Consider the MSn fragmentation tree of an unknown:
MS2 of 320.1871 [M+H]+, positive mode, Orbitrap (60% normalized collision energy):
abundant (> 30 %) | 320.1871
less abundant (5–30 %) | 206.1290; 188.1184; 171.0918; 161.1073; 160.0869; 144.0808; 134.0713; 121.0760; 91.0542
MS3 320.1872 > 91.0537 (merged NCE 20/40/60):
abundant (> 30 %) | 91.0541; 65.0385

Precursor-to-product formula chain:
C19H22N5+ -(C12H15N5)-> C7H7+
1. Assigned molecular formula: C19H21N5
2. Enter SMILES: c12nc(-c3ccc(C)cc3)nn1c(N1CCCC1)c1c(n2)CCC1
